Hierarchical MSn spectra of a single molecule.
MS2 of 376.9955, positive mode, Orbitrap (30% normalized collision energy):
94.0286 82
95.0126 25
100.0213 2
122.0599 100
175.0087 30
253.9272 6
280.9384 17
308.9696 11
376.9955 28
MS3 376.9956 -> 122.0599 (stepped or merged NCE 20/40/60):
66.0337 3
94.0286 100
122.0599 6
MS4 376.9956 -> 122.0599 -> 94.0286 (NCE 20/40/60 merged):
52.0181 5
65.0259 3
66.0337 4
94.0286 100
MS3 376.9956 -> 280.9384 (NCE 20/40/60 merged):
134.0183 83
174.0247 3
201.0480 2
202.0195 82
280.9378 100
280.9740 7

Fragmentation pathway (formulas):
C16H14BrN2O2S+ -(C9H6BrNOS)-> C7H8NO+ -(C2H4)-> C5H4NO+
C16H14BrN2O2S+ -(C6H8O)-> C10H6BrN2OS+
adduct: [M+H]+
formula: C16H13BrN2O2S
smiles: N(CC)(C(=O)c1ccco1)c1nc(-c2ccc(Br)cc2)cs1
name: N-[4-(4-bromophenyl)-1,3-thiazol-2-yl]-N-ethylfuran-2-carboxamide
